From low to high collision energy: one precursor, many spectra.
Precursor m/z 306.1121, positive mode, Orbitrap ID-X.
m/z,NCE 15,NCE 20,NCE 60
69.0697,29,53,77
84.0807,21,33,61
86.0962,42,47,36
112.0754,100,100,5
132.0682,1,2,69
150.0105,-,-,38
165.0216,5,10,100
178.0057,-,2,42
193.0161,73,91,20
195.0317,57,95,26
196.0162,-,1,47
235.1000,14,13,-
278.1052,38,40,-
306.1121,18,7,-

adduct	[M+H]+
formula	C14H16ClN5O
smiles	c1ccc(Cl)cc1-n1nnc(C(=O)N2CCCCC2)c1N
